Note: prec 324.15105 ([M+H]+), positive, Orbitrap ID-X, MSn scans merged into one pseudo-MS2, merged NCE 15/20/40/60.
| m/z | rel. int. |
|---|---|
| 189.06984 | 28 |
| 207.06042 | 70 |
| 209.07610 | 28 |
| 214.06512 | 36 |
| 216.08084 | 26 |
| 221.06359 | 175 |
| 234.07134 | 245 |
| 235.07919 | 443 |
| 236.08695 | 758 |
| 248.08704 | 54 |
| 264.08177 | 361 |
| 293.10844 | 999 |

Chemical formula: C19H18FN3O
Key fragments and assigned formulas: 293.10844 C18H14FN2O+, 264.08177 C17H11FNO+, 248.08704 C17H11FN+, 236.08695 C16H11FN+, 235.07919 C16H10FN+, 234.07134 C16H9FN+, 221.06359 C15H8FN+, 207.06042 C15H8F+
Q: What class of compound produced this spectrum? Indoles and derivatives / Indoles
Which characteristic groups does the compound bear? lactam; secondary amine; benzene ring; indole; aryl fluoride
Structure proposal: CNCc1ccc(-c2[nH]c3cc(F)cc4c3c2CCNC4=O)cc1
Name: Rucaparib
